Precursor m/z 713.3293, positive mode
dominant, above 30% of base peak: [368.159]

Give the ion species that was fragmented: [2M+Na]+. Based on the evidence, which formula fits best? C18H23N3O4. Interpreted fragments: 368.159 C18H23N3NaO4+. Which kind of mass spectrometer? Bruker timsTOF Pro 2. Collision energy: 20 eV. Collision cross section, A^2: 250.0.
